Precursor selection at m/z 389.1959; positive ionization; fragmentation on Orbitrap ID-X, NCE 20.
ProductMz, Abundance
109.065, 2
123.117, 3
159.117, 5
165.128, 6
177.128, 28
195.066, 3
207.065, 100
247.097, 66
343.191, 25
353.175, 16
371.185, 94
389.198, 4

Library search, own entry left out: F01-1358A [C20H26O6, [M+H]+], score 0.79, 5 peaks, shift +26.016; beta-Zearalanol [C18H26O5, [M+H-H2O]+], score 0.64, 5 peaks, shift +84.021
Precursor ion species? [M+H]+
What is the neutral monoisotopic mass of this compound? 388.1886
Candidate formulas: C22H28O6 (+0.1 ppm), C15H34ClN2O5P (-2.0 ppm), C12H29FN6O5S (-4.6 ppm), C13H27F3N6O2S (+4.6 ppm); 43 CHNOPSFCl formulas within 5 ppm
What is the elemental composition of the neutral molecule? C22H28O6
Annotated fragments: 371.185 C22H27O5+; 353.175 C22H25O4+; 343.191 C21H27O4+; 247.097 C14H15O4+; 207.065 C11H11O4+; 177.128 C12H17O+; 165.128 C11H17O+; 159.117 C12H15+
Which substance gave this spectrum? Mycophenolic acid IV
In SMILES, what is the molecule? O=C1OCc2c(C)c(OC)c(CC=C(C)CCC=C(C)CCC(=O)O)c(O)c21
